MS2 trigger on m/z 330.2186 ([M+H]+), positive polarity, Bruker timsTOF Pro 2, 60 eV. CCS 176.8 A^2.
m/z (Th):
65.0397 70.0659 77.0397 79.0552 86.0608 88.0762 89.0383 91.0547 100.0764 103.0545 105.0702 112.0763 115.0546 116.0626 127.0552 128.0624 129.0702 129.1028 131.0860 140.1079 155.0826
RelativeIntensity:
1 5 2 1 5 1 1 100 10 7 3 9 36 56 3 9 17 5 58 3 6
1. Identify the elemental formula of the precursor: C19H28N3O2+
2. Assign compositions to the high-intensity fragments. 131.0860 C10H11+; 129.0702 C10H9+; 116.0626 C9H8+; 115.0546 C9H7+; 91.0547 C7H7+
3. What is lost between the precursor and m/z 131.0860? C9H17N3O2
4. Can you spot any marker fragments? 100.0764 = methylene-morpholinium; 91.0547 = benzyl/tropylium; 70.0659 = pyrrolinium (proline/pyrrolidine immonium)
5. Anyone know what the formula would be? C19H27N3O2
6. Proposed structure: O=C(NCc1ccc(C2CC2)cc1)N1CCC(N2CCOCC2)C1
